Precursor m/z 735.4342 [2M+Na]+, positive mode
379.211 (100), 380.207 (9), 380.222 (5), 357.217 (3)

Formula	C20H28N4O2
Precursor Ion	C40H56N8NaO4+
Instrument	Bruker timsTOF Pro 2
Collision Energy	20 eV
Ccs	269.1
